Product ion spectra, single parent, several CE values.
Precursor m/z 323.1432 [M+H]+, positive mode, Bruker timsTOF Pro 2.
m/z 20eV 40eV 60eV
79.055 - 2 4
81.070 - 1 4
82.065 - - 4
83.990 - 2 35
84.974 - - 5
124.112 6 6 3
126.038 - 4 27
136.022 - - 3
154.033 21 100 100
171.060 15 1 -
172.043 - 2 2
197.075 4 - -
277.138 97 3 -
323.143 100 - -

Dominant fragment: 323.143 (C16H23N2O3S+) at low energy, 154.033 (C7H8NOS+) at high energy.
formula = C16H22N2O3S
smiles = CC(C)c1nc(C(=O)N2C(C(=O)O)CC3CCCCC32)cs1
